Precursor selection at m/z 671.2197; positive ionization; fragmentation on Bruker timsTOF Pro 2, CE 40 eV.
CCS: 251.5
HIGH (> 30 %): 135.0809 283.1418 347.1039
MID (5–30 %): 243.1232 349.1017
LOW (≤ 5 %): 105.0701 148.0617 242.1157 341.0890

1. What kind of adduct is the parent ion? [2M+Na]+
2. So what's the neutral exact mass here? 324.1144
3. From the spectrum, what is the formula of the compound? C15H20N2O4S
4. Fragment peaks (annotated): 347.1039 C15H20N2NaO4S+, 135.0809 C9H11O+, 105.0701 C8H9+
5. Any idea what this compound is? 2-{[(2-methoxy-5-methylphenyl)methanesulfonyl]methyl}-5-(propan-2-yl)-1,3,4-oxadiazole
6. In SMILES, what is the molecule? COc1ccc(C)cc1CS(=O)(=O)Cc1nnc(C(C)C)o1
